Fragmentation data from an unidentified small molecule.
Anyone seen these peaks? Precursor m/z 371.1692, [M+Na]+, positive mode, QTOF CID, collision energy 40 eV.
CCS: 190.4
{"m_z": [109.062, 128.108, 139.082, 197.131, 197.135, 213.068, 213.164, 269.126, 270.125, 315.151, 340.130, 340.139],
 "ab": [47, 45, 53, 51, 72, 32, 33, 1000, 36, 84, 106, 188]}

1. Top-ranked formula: C17H24N4O4
2. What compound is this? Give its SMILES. CNC(=O)NC(=O)CNc1cccc(C(=O)N2CCC(CO)CC2)c1
